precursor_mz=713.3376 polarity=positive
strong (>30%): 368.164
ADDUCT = [2M+Na]+
NEUTRAL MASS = 345.1740
FORMULA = C20H24FNO3
INSTRUMENT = Bruker timsTOF Pro 2
COLLISION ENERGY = 20 eV
CCS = 268.0
